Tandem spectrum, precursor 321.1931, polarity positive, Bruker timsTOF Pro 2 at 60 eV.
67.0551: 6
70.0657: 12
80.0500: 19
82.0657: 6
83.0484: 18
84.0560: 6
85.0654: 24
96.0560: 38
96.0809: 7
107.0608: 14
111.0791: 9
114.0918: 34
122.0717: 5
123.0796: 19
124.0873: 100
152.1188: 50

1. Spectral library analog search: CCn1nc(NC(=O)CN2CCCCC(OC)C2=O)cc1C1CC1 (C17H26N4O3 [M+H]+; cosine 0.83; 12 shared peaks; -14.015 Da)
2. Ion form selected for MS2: [M+H]+
3. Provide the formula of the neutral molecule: C16H24N4O3
4. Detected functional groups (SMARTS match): amide; lactam; alcohol; pyrazole
5. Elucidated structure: CCn1nc(NC(=O)CN2CCCCC(O)C2=O)cc1C1CC1
